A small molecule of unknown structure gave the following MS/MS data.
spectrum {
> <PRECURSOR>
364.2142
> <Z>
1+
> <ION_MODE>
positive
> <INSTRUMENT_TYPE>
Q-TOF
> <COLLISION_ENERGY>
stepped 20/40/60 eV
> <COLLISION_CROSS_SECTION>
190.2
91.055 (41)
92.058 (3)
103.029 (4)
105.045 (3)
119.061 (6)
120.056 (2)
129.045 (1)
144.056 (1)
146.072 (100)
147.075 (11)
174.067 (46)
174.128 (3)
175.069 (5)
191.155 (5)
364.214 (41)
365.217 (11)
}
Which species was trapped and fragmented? [M+H]+. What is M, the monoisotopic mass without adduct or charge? 363.2059. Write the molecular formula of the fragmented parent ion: C21H26N5O+. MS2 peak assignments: 174.067 C9H8N3O+, 146.072 C8H8N3+, 91.055 C7H7+. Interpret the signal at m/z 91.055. C7H7+. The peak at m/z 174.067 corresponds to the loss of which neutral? C12H18N2. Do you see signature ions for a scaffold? 91.055 = benzyl/tropylium. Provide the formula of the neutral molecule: C21H25N5O. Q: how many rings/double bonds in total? 12. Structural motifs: amide, tertiary amine, nitrile, benzene ring, pyridine, piperidine. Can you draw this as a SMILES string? CN(CC(=O)NC1CCN(Cc2ccccc2)CC1)c1ccc(C#N)cn1.
